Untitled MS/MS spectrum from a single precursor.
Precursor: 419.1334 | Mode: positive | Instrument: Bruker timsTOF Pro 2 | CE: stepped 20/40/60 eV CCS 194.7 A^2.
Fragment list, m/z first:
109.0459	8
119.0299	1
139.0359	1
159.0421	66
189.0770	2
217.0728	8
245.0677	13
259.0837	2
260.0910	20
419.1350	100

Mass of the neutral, [M+H]+ basis: 419.1334 - 1.0073 = 418.1261 Da
Elemental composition C20H17F3N4O3 (+2.0 ppm, RDBE 13), picked from 212 formulas within 10 ppm.
Given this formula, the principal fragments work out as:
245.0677 C11H9N4O3+, loss of C9H9F3
159.0421 C8H6F3+, loss of C12H12N4O3
Fragment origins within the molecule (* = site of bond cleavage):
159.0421 *Cc1cccc(C(F)(F)F)c1
Compound: COc1cc2c(cc1OC)n(Cc1cccc(C(F)(F)F)c1)c(=O)n1nc(C)nc21; Formula: C20H17F3N4O3
